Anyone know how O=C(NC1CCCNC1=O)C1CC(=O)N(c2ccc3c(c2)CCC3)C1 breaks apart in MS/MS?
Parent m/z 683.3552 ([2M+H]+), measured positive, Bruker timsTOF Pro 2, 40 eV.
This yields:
Masse 146.0972, Int. 13 C10H12N+
Masse 197.0929, Int. 18 C9H13N2O3+
Masse 342.1825, Int. 100 C19H24N3O3+
CCS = 253.0
